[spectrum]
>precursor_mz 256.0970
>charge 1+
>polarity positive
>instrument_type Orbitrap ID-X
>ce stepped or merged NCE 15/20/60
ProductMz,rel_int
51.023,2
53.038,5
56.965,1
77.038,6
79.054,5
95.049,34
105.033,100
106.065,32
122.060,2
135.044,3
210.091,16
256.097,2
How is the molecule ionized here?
[M+H]+
Which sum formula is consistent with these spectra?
C15H13NO3
Molecular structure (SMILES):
O=C(NC(C(=O)O)c1ccccc1)c1ccccc1
